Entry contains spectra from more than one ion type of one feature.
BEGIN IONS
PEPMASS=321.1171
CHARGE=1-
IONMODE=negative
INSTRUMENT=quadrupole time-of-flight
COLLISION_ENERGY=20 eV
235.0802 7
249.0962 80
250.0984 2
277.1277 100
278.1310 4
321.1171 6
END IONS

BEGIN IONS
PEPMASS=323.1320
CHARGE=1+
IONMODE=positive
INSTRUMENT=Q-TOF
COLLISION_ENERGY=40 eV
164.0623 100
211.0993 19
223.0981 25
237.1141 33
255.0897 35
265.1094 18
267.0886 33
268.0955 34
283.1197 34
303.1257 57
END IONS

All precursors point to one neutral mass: 322.1244 from 321.1171 as [M-H]-, 322.1247 from 323.1320 as [M+H]+.
{"formula": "C15H16F2N4O2", "fragments": "from the [M+H]+ precursor, 303.1257 C15H16FN4O2+, 283.1197 C15H15N4O2+, 268.0955 C14H12N4O2+, 267.0886 C14H11N4O2+, 255.0897 C13H11N4O2+", "smiles": "CC(C)c1nc(C=Cc2cn(C)nc2C(F)F)ncc1C(=O)O", "name": "2-{2-[3-(difluoromethyl)-1-methyl-1H-pyrazol-4-yl]ethenyl}-4-(propan-2-yl)pyrimidine-5-carboxylic acid"}
